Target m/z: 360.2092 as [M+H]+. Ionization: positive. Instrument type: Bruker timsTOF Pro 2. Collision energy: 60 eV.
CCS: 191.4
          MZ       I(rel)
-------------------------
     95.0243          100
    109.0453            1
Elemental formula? C20H26FN3O2. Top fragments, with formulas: 95.0243 C4H3N2O+. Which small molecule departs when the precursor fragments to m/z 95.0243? C16H24FNO. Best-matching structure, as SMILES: CC(C)(C)n1cc(C(=O)NCC2(c3ccc(F)cc3)CCOCC2)cn1.
